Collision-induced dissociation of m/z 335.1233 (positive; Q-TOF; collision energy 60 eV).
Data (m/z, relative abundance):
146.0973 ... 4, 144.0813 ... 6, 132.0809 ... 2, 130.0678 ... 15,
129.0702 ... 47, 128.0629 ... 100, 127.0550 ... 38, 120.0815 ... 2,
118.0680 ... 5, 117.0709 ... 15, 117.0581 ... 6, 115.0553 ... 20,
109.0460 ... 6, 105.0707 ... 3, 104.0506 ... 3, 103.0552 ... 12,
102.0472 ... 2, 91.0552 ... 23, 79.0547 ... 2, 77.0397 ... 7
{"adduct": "[M+H]+", "formula": "C17H19FN2O2S", "diagnostic_ions": "109.0460 = fluorobenzyl", "groups": "secondary amine; sulfonamide; benzene ring; pyrrolidine; aryl fluoride", "smiles": "Cc1cccc(S(=O)(=O)NC2CNCC2c2ccccc2)c1F"}
